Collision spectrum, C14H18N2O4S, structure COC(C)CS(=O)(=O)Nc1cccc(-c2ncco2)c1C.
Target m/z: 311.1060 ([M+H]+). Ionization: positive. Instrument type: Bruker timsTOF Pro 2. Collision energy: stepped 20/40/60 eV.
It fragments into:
Major, > 30 %: 145.076 [C9H9N2+], 173.071 [C10H9N2O+], 174.079 [C10H10N2O+]
Moderate, 5–30 %: 117.058 [C8H7N+], 118.065 [C8H8N+], 128.050 [C9H6N+], 157.077 [C10H9N2+], 215.118, 237.033 [C10H9N2O3S+], 279.080 [C13H15N2O3S+], 311.106 [C14H19N2O4S+]
Minor, ≤ 5 %: 91.055 [C7H7+], 106.066 [C7H8N+], 130.065 [C9H8N+], 146.059 [C9H8NO+], 185.071, 199.087
Collision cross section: 172.2
